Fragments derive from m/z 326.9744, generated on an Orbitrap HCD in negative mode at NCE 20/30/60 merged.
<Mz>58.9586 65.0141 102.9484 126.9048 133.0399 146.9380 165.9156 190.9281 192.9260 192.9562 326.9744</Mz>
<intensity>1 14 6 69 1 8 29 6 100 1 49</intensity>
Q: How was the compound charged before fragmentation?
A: [M-H]-
Q: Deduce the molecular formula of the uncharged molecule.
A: C10H9IN4O
Q: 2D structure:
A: O=C(NCc1ccccn1)c1[nH]ncc1I
Q: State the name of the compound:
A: 4-iodo-N-(2-pyridinylmethyl)-1H-pyrazole-3-carboxamide
